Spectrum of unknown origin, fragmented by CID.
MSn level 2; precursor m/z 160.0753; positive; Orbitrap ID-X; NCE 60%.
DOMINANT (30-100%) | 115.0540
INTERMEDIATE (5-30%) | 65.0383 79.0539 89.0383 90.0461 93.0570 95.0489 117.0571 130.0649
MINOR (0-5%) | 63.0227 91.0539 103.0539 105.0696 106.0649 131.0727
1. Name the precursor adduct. [M+H]+
2. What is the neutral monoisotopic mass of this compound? 159.0684
3. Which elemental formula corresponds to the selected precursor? C10H10NO+
4. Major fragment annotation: 130.0649 C9H8N+; 115.0540 C9H7+; 93.0570 C6H7N+
5. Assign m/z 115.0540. C9H7+
6. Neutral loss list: CH2O (formaldehyde) to 130.0649
7. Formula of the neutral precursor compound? C10H9NO
8. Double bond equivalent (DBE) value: 7
9. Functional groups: aniline nitrogen, benzene ring, furan
10. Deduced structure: Nc1cccc(-c2ccco2)c1
11. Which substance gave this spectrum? 3-(furan-2-yl)aniline
